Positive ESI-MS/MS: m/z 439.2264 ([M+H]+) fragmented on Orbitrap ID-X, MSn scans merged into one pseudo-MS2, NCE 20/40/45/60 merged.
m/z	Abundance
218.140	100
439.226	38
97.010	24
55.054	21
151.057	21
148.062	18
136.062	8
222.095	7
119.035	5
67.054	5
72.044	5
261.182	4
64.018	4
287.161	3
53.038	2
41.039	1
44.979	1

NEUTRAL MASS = 438.2202
CANDIDATE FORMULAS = C22H31F5O3 (-0.5 ppm), C18H30F4N6S (+0.6 ppm), C20H36F2N2O2S2 (+1.1 ppm), C23H30N6OS (-2.4 ppm); 61 CHNOPSFCl formulas within 5 ppm
FORMULA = C23H30N6OS
SMILES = O=C(NCCn1ncc2c(N3CCCCCC3)ncnc21)C1(c2cccs2)CCCC1
